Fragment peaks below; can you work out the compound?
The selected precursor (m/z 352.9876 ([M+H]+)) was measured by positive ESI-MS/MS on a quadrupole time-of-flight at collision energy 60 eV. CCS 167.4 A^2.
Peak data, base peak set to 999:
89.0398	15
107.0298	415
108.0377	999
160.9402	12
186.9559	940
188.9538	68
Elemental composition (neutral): C13H10BrFN4S. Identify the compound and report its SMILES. Cn1ncc2c(SCc3ccc(F)c(Br)c3)ncnc21.
